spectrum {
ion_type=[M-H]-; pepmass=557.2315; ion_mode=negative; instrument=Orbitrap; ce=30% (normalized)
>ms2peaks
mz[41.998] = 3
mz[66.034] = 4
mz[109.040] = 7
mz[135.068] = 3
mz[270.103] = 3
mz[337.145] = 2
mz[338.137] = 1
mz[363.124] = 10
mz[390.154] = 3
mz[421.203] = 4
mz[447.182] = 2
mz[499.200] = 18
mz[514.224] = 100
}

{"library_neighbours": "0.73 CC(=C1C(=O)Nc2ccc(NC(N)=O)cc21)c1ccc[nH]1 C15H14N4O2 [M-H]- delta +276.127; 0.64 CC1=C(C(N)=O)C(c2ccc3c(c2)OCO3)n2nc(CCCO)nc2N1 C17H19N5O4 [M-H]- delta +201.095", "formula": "C30H31FN6O4", "fragments": "514.224 C29H29FN5O3-; 109.040 C5H5N2O-; 66.034 C4H4N-", "neutral_losses": "CHNO (isocyanic acid) to 514.224", "smiles": "COc1c(C)cc(NC(=O)c2nn(Cc3ccc(F)cc3)c3c2CN(C(=O)c2ccc[nH]2)CC3(C)C(N)=O)cc1C"}
